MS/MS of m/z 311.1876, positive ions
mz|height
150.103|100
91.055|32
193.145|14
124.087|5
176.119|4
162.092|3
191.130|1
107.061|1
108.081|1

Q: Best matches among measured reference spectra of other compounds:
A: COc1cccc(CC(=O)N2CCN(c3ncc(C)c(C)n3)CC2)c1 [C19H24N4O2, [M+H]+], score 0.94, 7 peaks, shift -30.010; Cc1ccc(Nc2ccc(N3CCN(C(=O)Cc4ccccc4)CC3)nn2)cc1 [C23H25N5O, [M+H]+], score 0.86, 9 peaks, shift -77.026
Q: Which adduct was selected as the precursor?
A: [M+H]+
Q: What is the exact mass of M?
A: 310.1794
Q: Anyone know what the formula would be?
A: C18H22N4O
Q: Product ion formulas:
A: 176.119 C10H14N3+, 150.103 C8H12N3+, 124.087 C6H10N3+, 91.055 C7H7+
Q: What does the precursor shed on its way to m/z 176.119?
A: C8H9NO
Q: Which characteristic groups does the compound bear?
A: amide; pyridine; alkyne
Q: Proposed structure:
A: C#CCCC1(CCC(=O)NC(c2ccccn2)C2CCC2)N=N1
Q: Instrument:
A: Bruker timsTOF Pro 2
Q: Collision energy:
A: 40 eV
Q: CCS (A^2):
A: 168.3
